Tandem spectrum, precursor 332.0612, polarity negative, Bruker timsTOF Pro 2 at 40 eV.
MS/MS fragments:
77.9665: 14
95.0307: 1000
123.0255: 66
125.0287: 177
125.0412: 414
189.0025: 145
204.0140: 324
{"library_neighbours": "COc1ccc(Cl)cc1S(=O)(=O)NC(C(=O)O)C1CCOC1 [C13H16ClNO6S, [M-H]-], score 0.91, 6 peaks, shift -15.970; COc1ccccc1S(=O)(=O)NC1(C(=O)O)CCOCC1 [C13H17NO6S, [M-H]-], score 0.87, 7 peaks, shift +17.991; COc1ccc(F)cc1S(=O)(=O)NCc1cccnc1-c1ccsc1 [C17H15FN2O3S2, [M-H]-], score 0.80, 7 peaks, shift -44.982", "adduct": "[M-H]-", "neutral_mass": "333.0682", "candidate_formulas": "C13H16FNO6S (+0.7 ppm), C14H12FN5O2S (-3.3 ppm), C11H22Cl2NO4P (+6.4 ppm), C9H7F4N9O (-7.5 ppm); 76 CHNOPSFCl formulas within 10 ppm", "formula": "C13H16FNO6S", "groups": "carboxylic acid, methoxy, sulfonamide, benzene ring, aryl fluoride", "smiles": "COc1ccc(F)cc1S(=O)(=O)NC(C(=O)O)C1CCOC1", "name": "2-(5-fluoro-2-methoxybenzenesulfonamido)-2-(oxolan-3-yl)acetic acid"}
